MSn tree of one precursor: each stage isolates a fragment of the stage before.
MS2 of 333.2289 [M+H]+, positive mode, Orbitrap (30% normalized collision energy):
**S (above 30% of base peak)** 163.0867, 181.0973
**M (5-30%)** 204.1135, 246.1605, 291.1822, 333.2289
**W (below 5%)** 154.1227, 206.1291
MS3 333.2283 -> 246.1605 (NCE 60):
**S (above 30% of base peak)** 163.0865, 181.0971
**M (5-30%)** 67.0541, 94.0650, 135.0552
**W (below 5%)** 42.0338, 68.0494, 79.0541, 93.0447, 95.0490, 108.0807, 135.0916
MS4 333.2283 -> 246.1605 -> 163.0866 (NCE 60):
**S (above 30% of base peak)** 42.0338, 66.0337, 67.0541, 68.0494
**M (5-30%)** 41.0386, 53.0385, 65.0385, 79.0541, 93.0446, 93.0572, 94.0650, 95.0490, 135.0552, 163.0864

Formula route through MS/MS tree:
C18H29N4O2+ -(C4H9NO)-> C14H20N3O+ -(C5H9N)-> C9H11N2O+
Molecular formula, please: C18H28N4O2
Annotation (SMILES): CC1CN(C(=O)c2nn(C)c3c2CCCC3)CC1N1CCOCC1
